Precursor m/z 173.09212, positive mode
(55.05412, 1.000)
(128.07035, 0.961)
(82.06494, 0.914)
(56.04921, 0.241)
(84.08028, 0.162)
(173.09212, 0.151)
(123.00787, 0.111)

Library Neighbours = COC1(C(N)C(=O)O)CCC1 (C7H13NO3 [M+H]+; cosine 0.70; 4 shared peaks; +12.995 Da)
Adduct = [M+H-H2O]+
Formula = C7H14N2O4
Class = Carboxylic acids and derivatives
Np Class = Amino acids and Peptides / Small peptides
Smiles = NC(CCCC(N)C(=O)O)C(=O)O
Name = 2,6-Diaminopimelic acid
Main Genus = Streptomyces
Instrument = Orbitrap ID-X, MSn scans merged into one pseudo-MS2
Collision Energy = stepped or merged NCE 20/30/40/60
